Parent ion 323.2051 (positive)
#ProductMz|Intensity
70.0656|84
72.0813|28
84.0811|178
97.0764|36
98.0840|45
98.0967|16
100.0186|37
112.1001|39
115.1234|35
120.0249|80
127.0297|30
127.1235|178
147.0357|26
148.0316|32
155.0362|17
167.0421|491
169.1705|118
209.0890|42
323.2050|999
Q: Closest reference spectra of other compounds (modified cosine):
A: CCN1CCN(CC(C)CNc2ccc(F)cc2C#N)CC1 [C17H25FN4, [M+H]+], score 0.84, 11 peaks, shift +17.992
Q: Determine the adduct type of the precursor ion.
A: [M+H]+
Q: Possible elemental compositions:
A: C17H24F2N4 (+2.9 ppm), C7H22F4N10 (+4.1 ppm), C11H26N6O5 (+4.2 ppm); 19 CHNOPSFCl formulas within 10 ppm
Q: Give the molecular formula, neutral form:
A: C17H24F2N4
Q: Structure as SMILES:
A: CCN1CCN(CC(C)CNc2c(F)cc(C#N)cc2F)CC1
Q: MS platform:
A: Bruker timsTOF Pro 2
Q: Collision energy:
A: stepped 20/40/60 eV
Q: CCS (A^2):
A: 178.8
